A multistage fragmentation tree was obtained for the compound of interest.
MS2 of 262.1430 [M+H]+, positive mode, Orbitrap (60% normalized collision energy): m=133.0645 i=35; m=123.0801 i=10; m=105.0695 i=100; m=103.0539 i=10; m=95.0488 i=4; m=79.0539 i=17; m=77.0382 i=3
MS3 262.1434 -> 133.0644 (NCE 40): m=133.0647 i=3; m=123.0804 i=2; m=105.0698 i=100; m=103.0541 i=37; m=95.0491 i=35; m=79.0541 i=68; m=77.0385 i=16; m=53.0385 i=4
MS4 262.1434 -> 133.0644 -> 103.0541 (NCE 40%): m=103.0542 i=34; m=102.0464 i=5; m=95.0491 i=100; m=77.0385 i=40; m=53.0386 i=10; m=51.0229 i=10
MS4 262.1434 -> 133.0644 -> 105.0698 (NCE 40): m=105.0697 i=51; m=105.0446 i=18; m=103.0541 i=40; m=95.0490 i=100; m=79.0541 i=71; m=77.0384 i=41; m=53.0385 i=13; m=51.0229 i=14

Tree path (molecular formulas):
C15H20NO3+ -(C6H11NO2)-> C9H9O+ -(CH2O)-> C8H7+
C15H20NO3+ -(C6H11NO2)-> C9H9O+ -(CO)-> C8H9+
FORMULA: C15H19NO3
NAME: 1-(2,3-DIMETHYLBENZOYL)PIPERIDINE-2-CARBOXYLIC ACID
SMILES: Cc1cccc(C(=O)N2CCCCC2C(=O)O)c1C
